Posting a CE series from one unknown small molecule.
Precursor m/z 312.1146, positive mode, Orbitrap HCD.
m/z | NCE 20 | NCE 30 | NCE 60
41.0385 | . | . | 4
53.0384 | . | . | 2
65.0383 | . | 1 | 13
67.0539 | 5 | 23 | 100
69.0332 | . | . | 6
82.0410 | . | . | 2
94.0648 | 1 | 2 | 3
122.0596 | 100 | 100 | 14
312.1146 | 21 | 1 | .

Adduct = [M+H]+
Formula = C17H14FN3O2
Smiles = O=c1ccc(-c2ccccc2F)nn1Cc1ncc(C2CC2)o1
